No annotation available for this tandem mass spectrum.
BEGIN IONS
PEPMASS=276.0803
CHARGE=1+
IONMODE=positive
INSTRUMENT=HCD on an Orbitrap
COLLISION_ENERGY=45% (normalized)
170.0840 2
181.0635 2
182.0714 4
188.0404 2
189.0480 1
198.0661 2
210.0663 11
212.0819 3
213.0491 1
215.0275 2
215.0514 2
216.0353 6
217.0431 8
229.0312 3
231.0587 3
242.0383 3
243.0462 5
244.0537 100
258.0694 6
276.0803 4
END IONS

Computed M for [M+H]+: 276.0803 - 1.0073 = 275.0730
Got 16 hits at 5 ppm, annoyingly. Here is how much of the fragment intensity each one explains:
C7H12F3N3O5 +0.4 ppm, 81%
C13H13N3O2S +0.6 ppm, 97%
C12H15ClFNO3 +2.1 ppm, 80%
Evidence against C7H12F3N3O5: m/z 210.0663 is matched only by C12H8N3O+ from C13H13N3O2S.
The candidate C13H13N3O2S wins on explained fragment intensity; error +0.6 ppm, RDBE 9.
Major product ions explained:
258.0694 C13H12N3OS+, loss of water (H2O)
244.0537 C12H10N3OS+, loss of methanol (CH4O)
217.0431 C11H9N2OS+, loss of C2H5NO
216.0353 C11H8N2OS+, loss of C2H6NO
210.0663 C12H8N3O+, loss of CH6OS
What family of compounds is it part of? Pyridines and derivatives / Bipyridines and oligopyridines
Taken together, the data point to Collismycin A (C13H13N3O2S; COc1cc(-c2ccccn2)nc(C=NO)c1SC).
